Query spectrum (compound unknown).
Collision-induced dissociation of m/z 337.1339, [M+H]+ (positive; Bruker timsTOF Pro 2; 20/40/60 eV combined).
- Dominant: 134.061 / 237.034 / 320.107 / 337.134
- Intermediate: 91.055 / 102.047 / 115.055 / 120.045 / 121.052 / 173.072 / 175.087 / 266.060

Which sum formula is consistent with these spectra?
C15H20N4O3S
Assigned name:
1-(1-{[1-(2-methoxyphenyl)-1H-pyrazol-4-yl]sulfonyl}pyrrolidin-2-yl)methanamine
Proposed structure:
COc1ccccc1-n1cc(S(=O)(=O)N2CCCC2CN)cn1
